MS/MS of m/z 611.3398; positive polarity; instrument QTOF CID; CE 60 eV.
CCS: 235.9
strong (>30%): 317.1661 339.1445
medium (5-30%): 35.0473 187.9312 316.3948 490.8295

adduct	[2M+Na]+
formula	C16H23FN2O2
